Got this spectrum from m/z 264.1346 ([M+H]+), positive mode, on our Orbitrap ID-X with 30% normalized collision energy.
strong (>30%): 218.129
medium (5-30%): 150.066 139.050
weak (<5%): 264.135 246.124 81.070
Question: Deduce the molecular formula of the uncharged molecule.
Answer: C13H17N3O3
Question: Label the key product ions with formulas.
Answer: 246.124 C13H16N3O2+, 218.129 C12H16N3O+, 150.066 C7H8N3O+
Question: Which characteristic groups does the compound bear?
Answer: carboxylic acid, amide, piperidine
Question: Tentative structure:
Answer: Cc1ccc(C(=O)N2CCCC(C)(C(=O)O)C2)nn1
